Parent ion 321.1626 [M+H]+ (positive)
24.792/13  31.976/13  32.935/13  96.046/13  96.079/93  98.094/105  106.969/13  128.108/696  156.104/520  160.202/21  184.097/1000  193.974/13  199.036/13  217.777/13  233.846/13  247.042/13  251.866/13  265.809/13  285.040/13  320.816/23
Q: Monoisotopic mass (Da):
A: 320.1548
Q: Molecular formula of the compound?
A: C14H22F2N2O4
Q: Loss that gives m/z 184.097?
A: C5H9F2NO
Q: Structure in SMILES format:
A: COC1CCCCN(CC(=O)N2CCOCC(F)(F)C2)C1=O
Q: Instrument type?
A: Bruker timsTOF Pro 2
Q: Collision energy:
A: 20/40/60 eV combined
Q: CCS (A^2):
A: 262.9
